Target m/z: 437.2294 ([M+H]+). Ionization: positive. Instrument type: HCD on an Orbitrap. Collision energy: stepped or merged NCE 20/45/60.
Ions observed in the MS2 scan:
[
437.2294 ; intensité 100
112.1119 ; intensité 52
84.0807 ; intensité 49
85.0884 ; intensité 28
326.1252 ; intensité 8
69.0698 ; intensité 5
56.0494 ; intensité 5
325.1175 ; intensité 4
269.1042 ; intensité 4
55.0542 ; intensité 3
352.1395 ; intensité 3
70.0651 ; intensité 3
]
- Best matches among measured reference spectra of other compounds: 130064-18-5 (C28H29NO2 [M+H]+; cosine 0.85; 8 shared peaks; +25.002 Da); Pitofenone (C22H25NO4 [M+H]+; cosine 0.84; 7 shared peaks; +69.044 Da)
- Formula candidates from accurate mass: C23H28N6O3 (-0.4 ppm), C31H32S (-0.8 ppm), C17H33ClF4N4O2 (-1.6 ppm), C17H29N10O2P (+2.0 ppm), C18H37ClF3N2O2P (-2.8 ppm); 63 CHNOPSFCl formulas within 5 ppm
- Molecular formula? C23H28N6O3
- Key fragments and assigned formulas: 352.1395 C18H18N5O3+, 326.1252 C16H16N5O3+, 112.1119 C7H14N+, 85.0884 C5H11N+, 84.0807 C5H10N+, 69.0698 C5H9+, 56.0494 C3H6N+, 55.0542 C4H7+
- Please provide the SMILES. C1CCCCN1CCOc1ccc(-n2c(C)cn3c4c(=O)n(C)c(=O)n(C)c4nc23)cc1
